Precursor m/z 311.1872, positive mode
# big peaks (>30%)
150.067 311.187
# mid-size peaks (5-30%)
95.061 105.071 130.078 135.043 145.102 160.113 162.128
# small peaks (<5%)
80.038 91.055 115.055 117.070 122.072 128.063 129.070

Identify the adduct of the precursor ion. [M+H]+. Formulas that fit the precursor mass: C18H22N4O (+1.8 ppm), C17H27ClN2O (-4.1 ppm), C15H28F2O2S (+6.8 ppm), C11H27N4O4P (+9.5 ppm); 24 CHNOPSFCl formulas within 10 ppm. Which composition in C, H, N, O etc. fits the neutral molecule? C18H22N4O. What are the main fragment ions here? 162.128 C11H16N+, 150.067 C7H8N3O+, 145.102 C11H13+. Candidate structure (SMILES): CCc1ncc(NC(=O)N2CCCC2c2cccc(C)c2)cn1. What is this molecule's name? N-(2-ethylpyrimidin-5-yl)-2-(3-methylphenyl)pyrrolidine-1-carboxamide. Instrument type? Bruker timsTOF Pro 2. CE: 20/40/60 eV combined. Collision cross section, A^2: 179.3.
